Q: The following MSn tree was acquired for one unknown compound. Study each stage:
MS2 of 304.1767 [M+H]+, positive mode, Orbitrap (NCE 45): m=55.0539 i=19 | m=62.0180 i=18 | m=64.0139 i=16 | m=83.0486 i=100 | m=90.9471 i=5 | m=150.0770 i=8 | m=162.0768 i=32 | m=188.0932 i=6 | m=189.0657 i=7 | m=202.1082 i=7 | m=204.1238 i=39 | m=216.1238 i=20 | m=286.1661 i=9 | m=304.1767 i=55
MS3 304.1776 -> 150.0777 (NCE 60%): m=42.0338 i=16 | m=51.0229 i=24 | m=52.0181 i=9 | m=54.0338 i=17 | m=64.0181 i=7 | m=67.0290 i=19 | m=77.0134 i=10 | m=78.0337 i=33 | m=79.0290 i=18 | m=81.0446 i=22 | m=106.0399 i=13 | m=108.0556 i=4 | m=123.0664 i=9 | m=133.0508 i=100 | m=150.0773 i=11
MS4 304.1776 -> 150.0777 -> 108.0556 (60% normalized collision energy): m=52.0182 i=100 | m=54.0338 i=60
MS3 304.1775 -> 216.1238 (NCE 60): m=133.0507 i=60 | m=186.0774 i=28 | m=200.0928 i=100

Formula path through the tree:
C15H22N5O2+ -(C9H14O2)-> C6H8N5+ -(CH2N2)-> C5H6N3+
C15H22N5O2+ -(C4H8O2)-> C11H14N5+
Molecular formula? C15H21N5O2
Canonical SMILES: c12cnn(C)c1ncnc2N1CC(C)(C)OC2(CCOC2)C1
